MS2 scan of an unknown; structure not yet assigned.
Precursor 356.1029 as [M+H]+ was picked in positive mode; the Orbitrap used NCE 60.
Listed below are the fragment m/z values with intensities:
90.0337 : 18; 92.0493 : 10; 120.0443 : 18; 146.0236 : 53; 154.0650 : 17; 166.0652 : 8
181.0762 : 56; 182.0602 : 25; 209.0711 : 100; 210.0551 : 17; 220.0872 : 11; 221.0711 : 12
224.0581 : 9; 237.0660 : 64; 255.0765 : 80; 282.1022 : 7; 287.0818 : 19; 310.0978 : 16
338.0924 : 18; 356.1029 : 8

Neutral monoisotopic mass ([M+H]+): 356.1029 - 1.0073 = 355.0956 Da
Filtering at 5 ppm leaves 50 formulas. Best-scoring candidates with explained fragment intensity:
C21H13N3O3 -0.2 ppm, 100%
C12H15FN7O3P -0.5 ppm, 100%
C11H11F2N9O3 +0.9 ppm, 100%
C18H14FN3O4 -3.4 ppm, 92%
Tied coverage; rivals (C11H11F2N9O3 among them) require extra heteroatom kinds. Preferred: C21H13N3O3, -0.2 ppm, RDBE 17.
Going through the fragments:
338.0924 C21H12N3O2+, loss of water (H2O)
237.0660 C14H9N2O2+, loss of C7H5NO
209.0711 C13H9N2O+, loss of C8H5NO2
182.0602 C12H8NO+, loss of C9H6N2O2
120.0443 C7H6NO+, loss of C14H8N2O2
Chemical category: Benzodiazines
What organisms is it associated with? Malbranchea circinata
Assigned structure O=C1Nc2ccccc2-c2nc3ccccc3c(=O)n2-c2c(O)cccc21; molecular formula C21H13N3O3.
